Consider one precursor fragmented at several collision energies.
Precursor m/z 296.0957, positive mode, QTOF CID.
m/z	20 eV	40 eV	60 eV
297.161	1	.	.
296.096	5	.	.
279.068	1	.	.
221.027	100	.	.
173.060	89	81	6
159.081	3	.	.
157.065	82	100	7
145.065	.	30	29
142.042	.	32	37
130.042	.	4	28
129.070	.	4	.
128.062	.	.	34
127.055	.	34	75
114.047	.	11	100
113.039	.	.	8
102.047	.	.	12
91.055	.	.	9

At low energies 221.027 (C11H9O3S+) dominates the spectrum; 114.047 (C9H6+) does so at high energies.
Q: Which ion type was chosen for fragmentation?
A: [M+H]+
Q: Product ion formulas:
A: 221.027 C11H9O3S+; 157.065 C11H9O+; 145.065 C10H9O+; 142.042 C10H6O+; 128.062 C10H8+; 127.055 C10H7+; 114.047 C9H6+
Q: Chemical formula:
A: C14H17NO4S
Q: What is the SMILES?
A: COc1ccc(S(=O)(=O)NCC(C)O)c2ccccc12
